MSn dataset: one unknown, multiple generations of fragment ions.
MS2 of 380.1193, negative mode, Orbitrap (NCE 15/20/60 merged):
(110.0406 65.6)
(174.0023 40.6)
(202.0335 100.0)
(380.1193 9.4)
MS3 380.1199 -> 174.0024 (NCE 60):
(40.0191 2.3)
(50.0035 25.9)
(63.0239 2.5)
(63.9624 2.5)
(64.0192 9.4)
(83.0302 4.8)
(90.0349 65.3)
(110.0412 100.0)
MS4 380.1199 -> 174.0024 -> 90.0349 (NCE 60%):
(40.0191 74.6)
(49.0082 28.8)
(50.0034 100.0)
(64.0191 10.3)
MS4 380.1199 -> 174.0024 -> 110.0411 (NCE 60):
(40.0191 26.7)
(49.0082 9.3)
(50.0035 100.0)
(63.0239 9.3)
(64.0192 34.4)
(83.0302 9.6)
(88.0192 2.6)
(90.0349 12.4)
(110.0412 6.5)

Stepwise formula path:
C16H19FN5O3S- -(C7H15FN4O2)-> C9H4NOS- -(C3OS)-> C6H4N-
{"adduct": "[M-H]-", "formula": "C16H20FN5O3S", "smiles": "CCS(=O)(=O)c1cc(F)ccc1NC(=O)NC1CCCn2nc(C)nc21"}
